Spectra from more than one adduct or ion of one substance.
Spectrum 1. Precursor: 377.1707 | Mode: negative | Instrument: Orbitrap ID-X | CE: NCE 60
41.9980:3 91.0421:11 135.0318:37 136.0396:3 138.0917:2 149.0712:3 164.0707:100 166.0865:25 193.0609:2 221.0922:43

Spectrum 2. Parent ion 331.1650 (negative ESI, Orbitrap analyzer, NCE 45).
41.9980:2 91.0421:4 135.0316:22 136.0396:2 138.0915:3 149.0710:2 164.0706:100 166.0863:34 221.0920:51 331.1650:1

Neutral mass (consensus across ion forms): 332.1725 from 377.1707 as [M+HCOO]-; 332.1723 from 331.1650 as [M-H]-
Empirical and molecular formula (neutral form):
C18H24N2O4
Major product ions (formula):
from the [M-H]- precursor, 221.0920 C11H13N2O3-; 166.0863 C9H12NO2-; 164.0706 C9H10NO2-; 135.0316 C7H5NO2-; 91.0421 C6H5N-
SMILES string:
CCOC(=O)c1cccc(NC(=O)CNC(=O)C2CCCCC2)c1
